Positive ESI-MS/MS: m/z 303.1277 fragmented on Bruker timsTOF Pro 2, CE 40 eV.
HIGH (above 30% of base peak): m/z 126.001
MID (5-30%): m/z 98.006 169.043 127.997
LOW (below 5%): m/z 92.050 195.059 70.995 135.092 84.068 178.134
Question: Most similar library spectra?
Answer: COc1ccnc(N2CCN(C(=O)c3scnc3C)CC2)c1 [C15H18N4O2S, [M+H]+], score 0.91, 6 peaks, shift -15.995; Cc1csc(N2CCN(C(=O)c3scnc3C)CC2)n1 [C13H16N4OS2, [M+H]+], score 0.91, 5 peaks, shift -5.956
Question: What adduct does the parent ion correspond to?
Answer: [M+H]+
Question: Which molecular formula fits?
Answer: C15H18N4OS
Question: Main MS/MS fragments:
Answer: 195.059 C9H11N2OS+, 169.043 C7H9N2OS+, 126.001 C5H4NOS+, 98.006 C4H4NS+, 92.050 C6H6N+
Question: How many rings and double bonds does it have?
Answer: 9
Question: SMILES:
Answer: Cc1ncsc1C(=O)N1CCN(Cc2ccccn2)CC1
